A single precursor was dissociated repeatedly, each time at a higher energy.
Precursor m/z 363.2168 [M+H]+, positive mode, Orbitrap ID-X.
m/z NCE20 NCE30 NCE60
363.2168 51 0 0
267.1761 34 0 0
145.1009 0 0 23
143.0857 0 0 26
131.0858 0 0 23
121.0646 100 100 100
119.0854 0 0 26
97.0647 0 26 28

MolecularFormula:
C21H30O5
Superclass/class:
Steroids and steroid derivatives / Hydroxysteroids
NP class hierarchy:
Terpenoids > Steroids > Pregnane steroids
Name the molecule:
hydrocortisone
Compound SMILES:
C1CC2=CC(=O)CCC2(C)C2C(O)CC3(C)C(CCC3(O)C(=O)CO)C12
